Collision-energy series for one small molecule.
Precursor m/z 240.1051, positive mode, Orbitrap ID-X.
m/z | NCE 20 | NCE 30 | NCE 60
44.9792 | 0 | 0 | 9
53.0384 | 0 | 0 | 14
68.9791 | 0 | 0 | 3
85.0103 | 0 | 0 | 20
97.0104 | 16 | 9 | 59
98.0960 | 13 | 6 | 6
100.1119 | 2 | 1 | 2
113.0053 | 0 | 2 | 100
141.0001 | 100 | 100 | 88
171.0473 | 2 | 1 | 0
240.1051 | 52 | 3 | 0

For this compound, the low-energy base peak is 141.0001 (C6H5O2S+) and the high-energy base peak is 113.0053 (C5H5OS+).
Fragmented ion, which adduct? [M+H]+
Main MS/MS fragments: 141.0001 C6H5O2S+, 113.0053 C5H5OS+, 98.0960 C6H12N+, 97.0104 C5H5S+, 85.0103 C4H5S+, 53.0384 C4H5+
Predicted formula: C12H17NO2S
Assigned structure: CC1CCCCN1Cc1ccc(C(=O)O)s1
